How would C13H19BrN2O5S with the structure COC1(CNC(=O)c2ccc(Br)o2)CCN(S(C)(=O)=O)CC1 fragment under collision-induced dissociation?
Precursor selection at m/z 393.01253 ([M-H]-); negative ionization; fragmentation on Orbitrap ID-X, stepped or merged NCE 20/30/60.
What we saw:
41.99797 = 3% = CNO-, 63.96183 = 4% = O2S-, 78.91821 = 100% = Br-, 78.98522 = 15% = CH3O2S-, 93.99615 = 15% = CH4NO2S-, 215.04864 = 17% = C8H11N2O3S-, 247.07521 = 3% = C9H15N2O4S-, 315.03403 = 3% = C12H16BrN2O3-, 360.98533 = 8% = C12H14BrN2O4S-, 393.01237 = 32% = C13H18BrN2O5S-
